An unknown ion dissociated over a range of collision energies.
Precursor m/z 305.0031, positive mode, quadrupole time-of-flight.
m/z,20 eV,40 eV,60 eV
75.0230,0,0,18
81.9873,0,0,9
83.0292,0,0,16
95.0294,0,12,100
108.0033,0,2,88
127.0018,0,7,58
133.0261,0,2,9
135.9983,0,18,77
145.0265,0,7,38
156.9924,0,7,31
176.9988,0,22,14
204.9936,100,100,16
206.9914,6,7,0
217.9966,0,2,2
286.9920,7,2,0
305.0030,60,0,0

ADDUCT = [M+H]+
FRAGMENTS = 204.9936 C8H4F3OS+; 176.9988 C7H4F3S+; 108.0033 C6H4S+; 75.0230 C6H3+
FORMULA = C11H7F3N2OS2
SMILES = c1cc(SC(F)(F)F)ccc1C(=O)Nc1nccs1
NAME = N-(1,3-thiazol-2-yl)-4-[(trifluoromethyl)sulfanyl]benzamide
